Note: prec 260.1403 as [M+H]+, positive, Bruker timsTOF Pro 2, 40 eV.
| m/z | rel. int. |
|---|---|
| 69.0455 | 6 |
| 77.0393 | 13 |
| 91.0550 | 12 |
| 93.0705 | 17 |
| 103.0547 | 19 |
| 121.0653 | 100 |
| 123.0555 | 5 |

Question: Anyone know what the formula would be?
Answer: C14H17N3O2
Question: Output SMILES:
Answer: O=C(CCn1cccn1)NCCc1ccc(O)cc1
